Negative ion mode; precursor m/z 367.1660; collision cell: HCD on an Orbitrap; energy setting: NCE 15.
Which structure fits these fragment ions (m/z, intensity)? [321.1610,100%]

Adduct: [M+HCOO]-
Neutral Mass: 322.1681
Formula: C20H22N2O2
Precursor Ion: C21H23N2O4-
Rdbe: 11
Groups: amide; benzene ring; pyridine
Smiles: Cc1ccccc1C1CC(N(C(=O)c2cncc(O)c2)C2CC2)C1
Name: N-cyclopropyl-5-hydroxy-N-[3-(2-methylphenyl)cyclobutyl]pyridine-3-carboxamide
